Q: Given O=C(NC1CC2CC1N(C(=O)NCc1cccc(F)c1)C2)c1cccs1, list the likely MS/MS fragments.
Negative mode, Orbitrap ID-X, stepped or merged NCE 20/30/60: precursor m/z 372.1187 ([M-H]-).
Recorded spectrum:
41.9979 100
82.9952 81
288.1131 25
372.1159 58
